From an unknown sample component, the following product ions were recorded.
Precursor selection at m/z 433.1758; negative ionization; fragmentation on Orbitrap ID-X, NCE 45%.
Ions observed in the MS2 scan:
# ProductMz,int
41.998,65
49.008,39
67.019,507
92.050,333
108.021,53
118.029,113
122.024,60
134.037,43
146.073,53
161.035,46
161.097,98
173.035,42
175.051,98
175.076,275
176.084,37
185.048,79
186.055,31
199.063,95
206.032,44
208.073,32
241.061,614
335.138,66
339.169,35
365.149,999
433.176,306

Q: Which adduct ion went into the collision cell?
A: [M-H]-
Q: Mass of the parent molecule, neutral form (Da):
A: 434.1842
Q: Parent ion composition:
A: C25H25N2O5-
Q: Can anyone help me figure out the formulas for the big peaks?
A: 365.149 C21H21N2O4-, 241.061 C13H9N2O3-, 175.076 C11H11O2-, 92.050 C6H6N-, 67.019 C4H3O-
Q: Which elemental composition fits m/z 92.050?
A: C6H6N-
Q: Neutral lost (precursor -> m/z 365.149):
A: C4H4O
Q: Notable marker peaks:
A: 41.998 = cyanate
Q: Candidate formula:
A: C25H26N2O5
Q: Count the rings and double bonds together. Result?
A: 14
Q: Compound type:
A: Anilides
Q: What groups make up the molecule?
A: amide, methoxy, benzene ring, furan
Q: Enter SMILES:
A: c1(C(=O)Nc2ccc(C(=O)NCC3(c4ccc(OC)cc4)CCOCC3)cc2)ccco1
